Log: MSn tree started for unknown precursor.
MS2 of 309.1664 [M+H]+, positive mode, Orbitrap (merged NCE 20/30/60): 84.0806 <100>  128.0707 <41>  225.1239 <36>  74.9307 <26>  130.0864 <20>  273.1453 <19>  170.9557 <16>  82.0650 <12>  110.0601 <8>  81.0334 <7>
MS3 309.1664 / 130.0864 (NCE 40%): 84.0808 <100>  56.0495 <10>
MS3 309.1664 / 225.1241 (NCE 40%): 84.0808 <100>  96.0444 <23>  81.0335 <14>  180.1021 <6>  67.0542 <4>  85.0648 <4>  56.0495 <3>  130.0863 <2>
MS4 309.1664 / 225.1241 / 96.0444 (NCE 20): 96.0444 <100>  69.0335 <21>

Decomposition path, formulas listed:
C12H25N2O7+, minus C6H13NO5 gives C6H12NO2+
C12H25N2O7+, minus CH8O4 gives C11H17N2O3+, minus C6H11NO2 gives C5H6NO+
formula	C12H24N2O7
class	Organic acids and derivatives > Carboxylic acids and derivatives > Amino acids, peptides, and analogues
name	fructosyl-lysine
smiles	NC(CCCCNCC(=O)C(O)C(O)C(O)CO)C(=O)O
reported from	Escherichia coli
